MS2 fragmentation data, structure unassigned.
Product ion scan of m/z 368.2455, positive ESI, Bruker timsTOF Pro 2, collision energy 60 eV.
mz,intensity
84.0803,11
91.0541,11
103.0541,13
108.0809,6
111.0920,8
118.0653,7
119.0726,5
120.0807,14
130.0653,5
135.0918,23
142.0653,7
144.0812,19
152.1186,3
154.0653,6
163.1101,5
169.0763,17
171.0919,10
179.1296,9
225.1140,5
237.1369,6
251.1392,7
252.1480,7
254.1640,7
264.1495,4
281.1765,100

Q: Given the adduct [M+H]+, what is the neutral mass? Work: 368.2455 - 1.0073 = 367.2382 Da.
Note: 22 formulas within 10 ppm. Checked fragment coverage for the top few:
C18H30FN5O2 -0.4 ppm, 47%
C19H34N3O2P -1.7 ppm, 73%
C21H29N5O +2.8 ppm, 92%
C13H33N7O3S +4.5 ppm, 45%
C20H33NO5 +6.4 ppm, 55%
The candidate C21H29N5O wins on explained fragment intensity; error +2.8 ppm, RDBE 10.
Assigned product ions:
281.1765 C17H21N4+, loss of morpholine (C4H9NO)
144.0812 C10H10N+, loss of C11H20N4O
135.0918 C8H11N2+, loss of C13H19N3O
120.0807 C8H10N+, loss of C13H20N4O
103.0541 C8H7+, loss of C13H23N5O
Substructure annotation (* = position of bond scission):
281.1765 *C(CNc1cc(N2CCCCC2)ncn1)c1ccccc1
120.0807 *NCC(*)c1ccccc1
103.0541 *CC(*)c1ccccc1
Confirmed: c1ccc(C(CNc2cc(N3CCCCC3)ncn2)N2CCOCC2)cc1 (C21H29N5O).
